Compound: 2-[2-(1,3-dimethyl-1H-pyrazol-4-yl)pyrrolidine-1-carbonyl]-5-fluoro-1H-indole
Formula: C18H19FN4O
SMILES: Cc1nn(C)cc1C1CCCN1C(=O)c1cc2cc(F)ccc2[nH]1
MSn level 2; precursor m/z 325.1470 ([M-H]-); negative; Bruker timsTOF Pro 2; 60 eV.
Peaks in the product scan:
strong (>30%) at m/z 134.041 133.033.
medium (5-30%) at m/z 114.035 113.027.
weak (<5%) at m/z 159.036.
CCS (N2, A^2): 181.0
